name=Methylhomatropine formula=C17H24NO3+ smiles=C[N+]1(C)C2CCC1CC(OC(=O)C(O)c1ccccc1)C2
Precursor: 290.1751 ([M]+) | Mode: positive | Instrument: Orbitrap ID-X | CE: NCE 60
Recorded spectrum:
tall: m/z 138.1277 [C9H16N+] 93.0697 [C7H9+] 156.1384 [C9H18NO+]
medium: m/z 46.0650 [C2H8N+] 91.0540 [C7H7+] 95.0853 [C7H11+] 67.0540 [C5H7+] 95.0489 71.0727 [C4H9N+]
short: m/z 44.0494 [C2H6N+] 112.1119 [C7H14N+]
